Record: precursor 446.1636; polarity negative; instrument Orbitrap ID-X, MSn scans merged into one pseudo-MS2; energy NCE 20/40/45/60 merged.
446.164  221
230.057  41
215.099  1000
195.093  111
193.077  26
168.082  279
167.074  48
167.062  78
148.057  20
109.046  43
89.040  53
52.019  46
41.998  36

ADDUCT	[M-H]-
FORMULA	C24H22FN5O3
FRAGMENTS	215.099 C13H12FN2-; 195.093 C13H11N2-; 167.062 C11H7N2-; 89.040 C7H5-; 52.019 C3H2N-
SMILES	Cc1ccc(-n2nc(C(=O)Nc3cccc(C4(C)NC(=O)NC4=O)c3)c3c2CCC3)c(F)c1
